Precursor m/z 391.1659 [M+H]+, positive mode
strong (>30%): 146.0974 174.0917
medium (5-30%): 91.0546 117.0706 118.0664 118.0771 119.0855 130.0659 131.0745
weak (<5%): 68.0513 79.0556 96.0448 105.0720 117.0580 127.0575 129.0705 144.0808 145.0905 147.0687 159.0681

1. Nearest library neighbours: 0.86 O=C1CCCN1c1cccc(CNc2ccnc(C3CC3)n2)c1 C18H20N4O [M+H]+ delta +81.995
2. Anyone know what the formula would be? C23H22N2O4
3. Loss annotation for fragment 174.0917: C12H11NO3
4. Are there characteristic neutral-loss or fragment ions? 91.0546 = benzyl/tropylium
5. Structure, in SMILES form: CC(NC(=O)c1occc1COc1ccccc1)c1ccc2c(c1)CC(=O)N2C
6. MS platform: Bruker timsTOF Pro 2
7. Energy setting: 60 eV
8. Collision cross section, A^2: 261.3
